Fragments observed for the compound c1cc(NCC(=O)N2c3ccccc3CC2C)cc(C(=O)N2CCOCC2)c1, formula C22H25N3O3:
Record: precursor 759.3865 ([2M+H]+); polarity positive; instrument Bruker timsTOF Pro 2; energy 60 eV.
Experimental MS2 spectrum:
[132.0447,3] "C8H6NO+" / [132.0814,3] "C9H10N+" / [134.0971,40] "C9H12N+" / [219.1142,100] "C12H15N2O2+" / [293.1295,57] "C18H17N2O2+" / [380.1980,6] "C22H26N3O3+"
Ion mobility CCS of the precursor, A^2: 272.3
